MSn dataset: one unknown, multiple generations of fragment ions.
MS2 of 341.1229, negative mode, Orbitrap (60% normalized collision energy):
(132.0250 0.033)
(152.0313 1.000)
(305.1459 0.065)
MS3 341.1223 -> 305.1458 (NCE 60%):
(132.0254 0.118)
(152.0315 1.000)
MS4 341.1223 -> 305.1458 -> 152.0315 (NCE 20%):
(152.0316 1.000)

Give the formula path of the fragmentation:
C17H20ClF2N2O- -(ClH)-> C17H19F2N2O- -(C9H15NO)-> C8H4F2N-
adduct: [M+Cl]-
formula: C17H20F2N2O
smiles: CC1(C)CCC(NC(=O)c2cc3c(F)cc(F)cc3[nH]2)CC1
